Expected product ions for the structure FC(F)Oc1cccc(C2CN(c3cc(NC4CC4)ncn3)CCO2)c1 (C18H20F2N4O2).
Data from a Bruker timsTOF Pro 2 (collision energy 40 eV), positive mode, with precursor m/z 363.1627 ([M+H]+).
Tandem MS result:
```
363.164 (100%) [C18H21F2N4O2+]
251.130 (81%) [C15H15N4+]
323.151 (20%) [C18H19N4O2+]
295.156 (20%)
163.100 (15%)
224.118 (12%) [C14H14N3+]
237.114 (10%)
239.131 (10%)
281.140 (10%)
177.114 (9%)
269.133 (8%)
219.125 (8%)
296.155 (7%)
267.126 (7%)
147.068 (6%)
268.145 (6%)
207.091 (6%)
133.077 (6%)
```
CCS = 183.3
